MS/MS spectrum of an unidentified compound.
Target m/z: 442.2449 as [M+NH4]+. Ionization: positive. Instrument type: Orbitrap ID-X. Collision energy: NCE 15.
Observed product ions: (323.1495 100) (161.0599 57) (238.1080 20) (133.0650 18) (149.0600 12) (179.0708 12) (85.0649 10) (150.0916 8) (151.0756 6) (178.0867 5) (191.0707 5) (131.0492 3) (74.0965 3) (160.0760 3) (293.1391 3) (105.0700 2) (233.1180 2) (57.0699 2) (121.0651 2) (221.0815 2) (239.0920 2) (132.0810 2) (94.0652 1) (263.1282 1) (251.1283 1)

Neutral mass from [M+NH4]+: 442.2449 - 18.0338 = 424.2111 Da.
Searched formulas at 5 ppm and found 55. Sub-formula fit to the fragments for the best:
C23H28N4O4 0.0 ppm, 63%
C17H29N8O3P +2.5 ppm, 92%
C20H29FN4O5 -2.6 ppm, 64%
C22H32O8 +3.2 ppm, 100%
Best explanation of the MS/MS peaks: C22H32O8 (+3.2 ppm, RDBE 7).
Fragment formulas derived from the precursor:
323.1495 C17H23O6+, loss of C5H13NO2
179.0708 C10H11O3+, loss of C12H25NO5
161.0599 C10H9O2+, loss of C12H27NO6
151.0756 C9H11O2+, loss of C13H25NO6
149.0600 C9H9O2+, loss of C13H27NO6
133.0650 C9H9O+, loss of C13H27NO7
85.0649 C5H9O+, loss of C17H27NO7
Biosynthetic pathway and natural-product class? Terpenoids > Monoterpenoids
Which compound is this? Didrovaltrate, C22H32O8, SMILES O(CC1=COC(OC(=O)CC(C)C)C2C1CC(OC(C)=O)C21CO1)C(=O)CC(C)C.
